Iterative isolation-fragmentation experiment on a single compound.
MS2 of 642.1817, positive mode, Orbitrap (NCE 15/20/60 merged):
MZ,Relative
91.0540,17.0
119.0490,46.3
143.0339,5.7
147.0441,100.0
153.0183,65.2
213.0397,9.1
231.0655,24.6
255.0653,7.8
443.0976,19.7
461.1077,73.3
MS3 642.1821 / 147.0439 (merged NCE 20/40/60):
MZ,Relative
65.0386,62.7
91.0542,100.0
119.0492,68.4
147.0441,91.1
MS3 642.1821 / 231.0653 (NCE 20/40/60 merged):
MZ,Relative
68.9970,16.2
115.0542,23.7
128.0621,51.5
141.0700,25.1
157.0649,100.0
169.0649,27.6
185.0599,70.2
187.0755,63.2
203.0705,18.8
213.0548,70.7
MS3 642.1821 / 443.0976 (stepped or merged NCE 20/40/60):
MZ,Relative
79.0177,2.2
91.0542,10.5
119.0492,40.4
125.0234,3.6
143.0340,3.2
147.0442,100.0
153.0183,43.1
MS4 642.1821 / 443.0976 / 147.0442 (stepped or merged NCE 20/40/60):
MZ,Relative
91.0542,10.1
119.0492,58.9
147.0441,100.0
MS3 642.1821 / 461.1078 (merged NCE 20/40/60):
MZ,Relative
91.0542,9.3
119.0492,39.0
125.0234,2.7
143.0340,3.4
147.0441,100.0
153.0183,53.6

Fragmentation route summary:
C31H32NO14+, minus C22H25NO12 gives C9H7O2+
C31H32NO14+, minus C18H21NO10 gives C13H11O4+
C31H32NO14+, minus C9H13NO4 gives C22H19O10+, minus C13H12O8 gives C9H7O2+
C31H32NO14+, minus C9H11NO3 gives C22H21O11+
1. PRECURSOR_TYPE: [M+NH4]+
2. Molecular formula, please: C31H28O14
3. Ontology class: Phenylpropanoids and polyketides / Tannins
4. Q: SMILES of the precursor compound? C1(OC(=O)c2cc(O)c(O)c(O)c2)OC(COC(=O)C=Cc2ccc(O)cc2)C(O)C(O)C1OC(=O)C=Cc1ccc(O)cc1
